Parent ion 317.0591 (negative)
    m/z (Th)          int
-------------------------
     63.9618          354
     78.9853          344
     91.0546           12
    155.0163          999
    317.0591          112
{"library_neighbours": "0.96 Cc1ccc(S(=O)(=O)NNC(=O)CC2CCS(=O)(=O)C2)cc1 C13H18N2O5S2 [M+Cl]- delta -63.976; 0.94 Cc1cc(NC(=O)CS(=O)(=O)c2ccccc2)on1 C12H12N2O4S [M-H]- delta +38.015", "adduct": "[M-H]-", "formula": "C15H14N2O4S", "precursor_ion": "C15H13N2O4S-", "fragments": "78.9853 CH3O2S-; 63.9618 O2S-", "smiles": "O=S(=O)(CC(=O)Nc1oc(C)c(C)c1C#N)c1ccccc1", "instrument": "Orbitrap ID-X", "collision_energy": "stepped or merged NCE 20/30/60"}
